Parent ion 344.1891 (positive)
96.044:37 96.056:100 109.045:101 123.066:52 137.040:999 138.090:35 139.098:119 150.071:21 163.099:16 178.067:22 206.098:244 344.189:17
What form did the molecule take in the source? [M+H]+
Chemical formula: C18H22FN5O
Peak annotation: 206.098 C12H13FNO+; 137.040 C8H6FO+; 109.045 C7H6F+
Which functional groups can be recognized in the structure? amide; tertiary amine; benzene ring; pyrrolidine; pyrimidine; aryl fluoride
What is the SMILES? Cc1cc(C(=O)N2CCC(N(C)Cc3nccc(N)n3)C2)ccc1F
Instrument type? Bruker timsTOF Pro 2
Collision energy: 40 eV
CCS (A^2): 181.3
